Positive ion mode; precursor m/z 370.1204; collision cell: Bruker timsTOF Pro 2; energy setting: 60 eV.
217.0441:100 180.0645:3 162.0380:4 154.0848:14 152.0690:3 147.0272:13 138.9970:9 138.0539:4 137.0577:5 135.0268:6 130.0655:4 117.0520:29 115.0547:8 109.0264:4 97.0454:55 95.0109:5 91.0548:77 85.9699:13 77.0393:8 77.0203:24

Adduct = [M+H]+
Neutral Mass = 369.1123
Formula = C17H18F3N3OS
Diagnostic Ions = 91.0548 = benzyl/tropylium
Smiles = O=C(Nc1ncc(Cc2ccccc2)s1)N1CCCC(C(F)(F)F)C1
